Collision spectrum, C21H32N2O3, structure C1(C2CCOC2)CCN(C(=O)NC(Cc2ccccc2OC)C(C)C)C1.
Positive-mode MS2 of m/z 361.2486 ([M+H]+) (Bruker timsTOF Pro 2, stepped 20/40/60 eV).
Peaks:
pic 361.249 intensité 78
pic 185.129 intensité 27
pic 168.102 intensité 39
pic 142.123 intensité 100
pic 140.107 intensité 15
pic 121.065 intensité 69
pic 95.086 intensité 10
pic 91.055 intensité 60
Collision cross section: 189.8
